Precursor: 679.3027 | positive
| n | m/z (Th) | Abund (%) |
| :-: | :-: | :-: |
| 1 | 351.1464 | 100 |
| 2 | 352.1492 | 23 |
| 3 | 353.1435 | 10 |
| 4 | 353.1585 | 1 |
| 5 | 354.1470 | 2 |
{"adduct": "[2M+Na]+", "formula": "C14H24N4O3S", "fragments": "351.1464 C14H24N4NaO3S+", "instrument": "Bruker timsTOF Pro 2", "collision_energy": "60 eV", "ccs": "252.4"}
